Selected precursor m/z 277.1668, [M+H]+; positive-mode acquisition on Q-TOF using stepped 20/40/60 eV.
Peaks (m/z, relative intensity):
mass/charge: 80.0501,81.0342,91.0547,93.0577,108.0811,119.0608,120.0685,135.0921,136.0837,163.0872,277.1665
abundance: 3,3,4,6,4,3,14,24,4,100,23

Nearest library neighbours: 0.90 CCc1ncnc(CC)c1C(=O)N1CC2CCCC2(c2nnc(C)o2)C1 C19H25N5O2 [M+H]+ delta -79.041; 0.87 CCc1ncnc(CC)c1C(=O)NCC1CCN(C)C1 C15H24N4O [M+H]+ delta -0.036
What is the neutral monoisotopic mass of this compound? 276.1586
Candidate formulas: C12H25N2O3P (-2.7 ppm), C14H20N4O2 (+3.3 ppm), C9H20F4N4O (+8.0 ppm), C11H24N4O2S (-9.0 ppm); 10 CHNOPSFCl formulas within 10 ppm
Which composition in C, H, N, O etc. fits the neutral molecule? C14H20N4O2
Which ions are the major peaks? 163.0872 C9H11N2O+, 135.0921 C8H11N2+, 120.0685 C7H8N2+, 119.0608 C7H7N2+, 81.0342 C5H5O+
Assigned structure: CCc1ncnc(CC)c1C(=O)NCC1CNC(=O)C1
